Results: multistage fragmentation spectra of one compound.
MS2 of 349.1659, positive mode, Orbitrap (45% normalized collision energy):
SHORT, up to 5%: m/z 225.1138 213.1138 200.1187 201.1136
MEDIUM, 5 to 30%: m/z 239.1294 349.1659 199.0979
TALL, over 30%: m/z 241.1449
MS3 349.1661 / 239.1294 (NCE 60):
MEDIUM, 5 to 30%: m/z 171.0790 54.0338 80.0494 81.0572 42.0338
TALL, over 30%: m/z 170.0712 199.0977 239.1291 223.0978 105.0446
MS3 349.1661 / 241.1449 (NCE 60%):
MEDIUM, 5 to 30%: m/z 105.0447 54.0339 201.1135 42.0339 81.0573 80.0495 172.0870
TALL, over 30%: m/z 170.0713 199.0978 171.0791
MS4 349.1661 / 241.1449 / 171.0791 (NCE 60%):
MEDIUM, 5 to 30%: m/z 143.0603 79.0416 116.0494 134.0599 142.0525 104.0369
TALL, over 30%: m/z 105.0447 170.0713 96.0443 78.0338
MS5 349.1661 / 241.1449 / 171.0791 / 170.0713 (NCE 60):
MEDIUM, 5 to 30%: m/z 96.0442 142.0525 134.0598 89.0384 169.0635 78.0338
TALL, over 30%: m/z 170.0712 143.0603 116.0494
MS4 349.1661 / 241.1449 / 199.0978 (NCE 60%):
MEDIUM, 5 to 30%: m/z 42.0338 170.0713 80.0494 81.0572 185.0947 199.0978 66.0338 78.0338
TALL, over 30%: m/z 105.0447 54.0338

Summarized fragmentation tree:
C20H21N4O2+, minus C6H6O2 gives C14H15N4+
C20H21N4O2+, minus C6H4O2 gives C14H17N4+, minus C4H8N gives C10H9N3+, minus H gives C10H8N3+
C20H21N4O2+, minus C6H4O2 gives C14H17N4+, minus C3H6 gives C11H11N4+
Name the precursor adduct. [M+H]+. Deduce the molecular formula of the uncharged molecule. C20H20N4O2. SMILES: Cc1cc(N(C)CC2COc3ccccc3O2)nc(-c2cccnc2)n1.
